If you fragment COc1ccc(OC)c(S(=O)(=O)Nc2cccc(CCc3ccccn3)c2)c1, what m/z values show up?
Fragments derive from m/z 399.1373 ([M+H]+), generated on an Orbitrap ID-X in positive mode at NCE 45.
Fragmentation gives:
Mass, RelativeIntensity (%)
198.1152, 23
197.1073, 100
183.0916, 2
109.0645, 4
106.0648, 6
93.0570, 2
